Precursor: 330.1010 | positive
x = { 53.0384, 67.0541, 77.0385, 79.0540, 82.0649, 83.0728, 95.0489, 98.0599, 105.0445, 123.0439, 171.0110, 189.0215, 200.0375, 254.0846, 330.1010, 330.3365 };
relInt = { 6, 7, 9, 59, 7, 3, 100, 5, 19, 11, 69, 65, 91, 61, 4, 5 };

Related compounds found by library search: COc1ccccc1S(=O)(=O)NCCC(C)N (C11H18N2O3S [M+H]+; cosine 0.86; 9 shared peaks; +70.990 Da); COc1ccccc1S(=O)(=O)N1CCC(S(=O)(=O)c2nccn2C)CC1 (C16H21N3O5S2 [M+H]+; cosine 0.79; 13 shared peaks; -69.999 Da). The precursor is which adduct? [M+H]+. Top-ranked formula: C14H19NO6S. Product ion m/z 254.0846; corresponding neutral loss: C2H4O3. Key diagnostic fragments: 77.0385 = phenyl. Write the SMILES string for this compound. COc1ccccc1S(=O)(=O)N1CCC(OCC(=O)O)CC1. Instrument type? Orbitrap ID-X. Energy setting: stepped or merged NCE 20/30/60.
